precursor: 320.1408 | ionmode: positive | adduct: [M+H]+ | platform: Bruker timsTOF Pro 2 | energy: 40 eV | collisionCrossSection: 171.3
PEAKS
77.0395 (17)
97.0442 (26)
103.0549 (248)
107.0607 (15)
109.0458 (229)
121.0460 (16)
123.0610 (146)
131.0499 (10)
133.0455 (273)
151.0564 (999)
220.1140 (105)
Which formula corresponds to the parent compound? C16H18FN3O3. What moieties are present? amide; benzene ring; pyrazole; aryl fluoride. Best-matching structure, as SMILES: CCc1ccc(F)cc1C(=O)NC1COCC1Oc1cn[nH]c1. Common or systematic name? 2-ethyl-5-fluoro-N-[(3S,4S)-4-(1H-pyrazol-4-yloxy)oxolan-3-yl]benzamide.
